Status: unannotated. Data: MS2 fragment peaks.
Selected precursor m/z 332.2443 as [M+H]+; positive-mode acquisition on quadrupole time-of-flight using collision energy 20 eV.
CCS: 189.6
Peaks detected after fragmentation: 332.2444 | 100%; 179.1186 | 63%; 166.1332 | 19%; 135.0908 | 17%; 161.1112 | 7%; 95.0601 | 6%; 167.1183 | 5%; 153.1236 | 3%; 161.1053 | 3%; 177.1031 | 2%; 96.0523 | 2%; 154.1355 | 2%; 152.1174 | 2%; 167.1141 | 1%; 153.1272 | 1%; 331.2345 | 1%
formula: C18H29N5O
groups: aniline nitrogen, pyrazole
smiles: Cc1c(NCC2CCCOC2c2cnn(C)c2)cnn1CC(C)C
